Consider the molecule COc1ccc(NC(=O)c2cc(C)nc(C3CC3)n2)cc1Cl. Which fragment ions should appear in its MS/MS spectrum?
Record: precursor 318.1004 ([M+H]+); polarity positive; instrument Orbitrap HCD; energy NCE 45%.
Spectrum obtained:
MAJOR: 133.0755 [C8H9N2+]
MODERATE: 300.0899 [C16H15ClN3O+]; 134.0833 [C8H10N2+]; 68.0490; 92.0490 [C6H6N+]; 66.0334
MINOR: 318.1005 [C16H17ClN3O2+]
